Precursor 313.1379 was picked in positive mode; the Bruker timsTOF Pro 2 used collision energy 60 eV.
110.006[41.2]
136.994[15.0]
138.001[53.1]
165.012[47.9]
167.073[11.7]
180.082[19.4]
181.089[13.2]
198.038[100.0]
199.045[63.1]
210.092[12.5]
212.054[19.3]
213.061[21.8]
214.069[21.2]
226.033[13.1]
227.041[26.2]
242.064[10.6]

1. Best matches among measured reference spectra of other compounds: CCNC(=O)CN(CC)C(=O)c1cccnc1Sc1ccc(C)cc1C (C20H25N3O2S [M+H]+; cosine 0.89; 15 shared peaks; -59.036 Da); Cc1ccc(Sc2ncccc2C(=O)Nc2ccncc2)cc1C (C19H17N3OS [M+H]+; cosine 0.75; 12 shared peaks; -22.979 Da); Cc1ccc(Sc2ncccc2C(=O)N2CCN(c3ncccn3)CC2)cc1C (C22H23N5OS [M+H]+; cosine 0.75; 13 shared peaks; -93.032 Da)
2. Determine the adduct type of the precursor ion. [M+H]+
3. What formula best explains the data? C18H20N2OS
4. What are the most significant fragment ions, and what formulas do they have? 199.045 C12H9NS+, 198.038 C12H8NS+, 165.012 C7H5N2OS+, 138.001 C6H4NOS+, 110.006 C5H4NS+
5. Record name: 2-[(2,5-dimethylphenyl)sulfanyl]-3-(pyrrolidine-1-carbonyl)pyridine
6. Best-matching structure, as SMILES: Cc1ccc(C)c(Sc2ncccc2C(=O)N2CCCC2)c1
